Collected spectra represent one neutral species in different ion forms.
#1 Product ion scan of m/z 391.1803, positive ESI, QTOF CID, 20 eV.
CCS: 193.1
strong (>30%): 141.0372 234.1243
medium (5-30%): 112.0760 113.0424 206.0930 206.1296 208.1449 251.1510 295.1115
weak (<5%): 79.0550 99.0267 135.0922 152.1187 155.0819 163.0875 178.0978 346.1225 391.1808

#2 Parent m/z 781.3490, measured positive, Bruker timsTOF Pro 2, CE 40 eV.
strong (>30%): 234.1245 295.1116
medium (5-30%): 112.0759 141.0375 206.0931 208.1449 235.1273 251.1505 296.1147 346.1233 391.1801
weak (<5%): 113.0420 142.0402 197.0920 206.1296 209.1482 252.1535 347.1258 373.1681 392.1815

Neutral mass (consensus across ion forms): 390.1730 from 391.1803 as [M+H]+, 390.1709 from 781.3490 as [2M+H]+
Q: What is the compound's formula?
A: C19H26N4O3S
Q: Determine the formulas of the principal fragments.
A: from the [M+H]+ precursor, 234.1243 C12H16N3O2+, 208.1449 C11H18N3O+, 206.0930 C10H12N3O2+, 141.0372 C7H9OS+, 112.0760 C6H10NO+
Q: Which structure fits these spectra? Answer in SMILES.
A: CCN1C(=O)CC(C(=O)NC(CO)c2sccc2C)C1c1cnn(C)c1C
